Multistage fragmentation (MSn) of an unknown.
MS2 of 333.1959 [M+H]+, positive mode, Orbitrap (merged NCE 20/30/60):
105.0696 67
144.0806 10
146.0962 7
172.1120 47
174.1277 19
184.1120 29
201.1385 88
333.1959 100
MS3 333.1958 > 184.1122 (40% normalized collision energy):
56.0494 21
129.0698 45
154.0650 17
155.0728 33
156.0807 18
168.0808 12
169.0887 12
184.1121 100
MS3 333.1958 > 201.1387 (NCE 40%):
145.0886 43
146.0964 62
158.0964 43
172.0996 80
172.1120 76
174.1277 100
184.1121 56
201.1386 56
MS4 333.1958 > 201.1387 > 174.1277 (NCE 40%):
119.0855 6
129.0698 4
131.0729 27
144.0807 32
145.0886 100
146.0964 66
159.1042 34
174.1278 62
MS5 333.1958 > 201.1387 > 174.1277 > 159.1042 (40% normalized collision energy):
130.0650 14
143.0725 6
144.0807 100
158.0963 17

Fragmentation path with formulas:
C22H25N2O+ -(C9H11NO)-> C13H14N+
C22H25N2O+ -(C9H8O)-> C13H17N2+ -(CHN)-> C12H16N+ -(CH3)-> C11H13N+
Proposed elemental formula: C22H24N2O. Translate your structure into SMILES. CCn1cc2c3c(cccc31)CN(C(=O)Cc1ccccc1C)CC2. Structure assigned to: 1-(1-ETHYL-1,3,4,6-TETRAHYDRO-5H-AZEPINO[5,4,3-CD]INDOL-5-YL)-2-(2-METHYLPHENYL)-1-ETHANONE.
